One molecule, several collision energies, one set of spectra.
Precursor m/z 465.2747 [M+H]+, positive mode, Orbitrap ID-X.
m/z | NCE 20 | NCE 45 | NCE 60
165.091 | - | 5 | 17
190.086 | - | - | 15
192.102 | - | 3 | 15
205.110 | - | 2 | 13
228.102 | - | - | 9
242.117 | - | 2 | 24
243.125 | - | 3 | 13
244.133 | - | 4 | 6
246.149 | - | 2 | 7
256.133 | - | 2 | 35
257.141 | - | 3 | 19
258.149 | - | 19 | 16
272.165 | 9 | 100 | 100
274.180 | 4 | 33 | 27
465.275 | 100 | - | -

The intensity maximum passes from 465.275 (C28H37N2O4+) at low energy to 272.165 (C17H22NO2+) at high energy.
1. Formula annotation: C28H36N2O4
2. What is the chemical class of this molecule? Emetine alkaloids
3. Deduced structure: CCC1CN2CCc3cc(OC)c(OC)cc3C2CC1CC1=NCCc2cc(O)c(OC)cc21
4. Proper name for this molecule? Psychotrine
5. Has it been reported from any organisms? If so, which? Alangium salviifolium, Alangium lamarckii, Pogonopus speciosus and others
